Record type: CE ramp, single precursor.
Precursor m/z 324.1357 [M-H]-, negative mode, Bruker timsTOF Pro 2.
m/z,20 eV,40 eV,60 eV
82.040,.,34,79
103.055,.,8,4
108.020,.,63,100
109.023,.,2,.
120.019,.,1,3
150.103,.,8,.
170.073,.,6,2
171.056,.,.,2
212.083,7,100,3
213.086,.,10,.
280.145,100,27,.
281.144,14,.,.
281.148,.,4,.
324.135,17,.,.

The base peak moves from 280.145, C17H18N3O-, at the lowest energy to 108.020, C4H2N3O-, at the highest.
Q: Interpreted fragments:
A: 280.145 C17H18N3O-, 212.083 C12H10N3O-, 108.020 C4H2N3O-, 82.040 C3H4N3-
Q: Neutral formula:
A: C18H19N3O3
Q: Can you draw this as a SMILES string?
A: O=C1OC(C(=O)Nc2ccnn2C2CCCC2)Cc2ccccc21
Q: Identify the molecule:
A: N-(1-cyclopentyl-1H-pyrazol-5-yl)-1-oxo-3,4-dihydro-1H-2-benzopyran-3-carboxamide
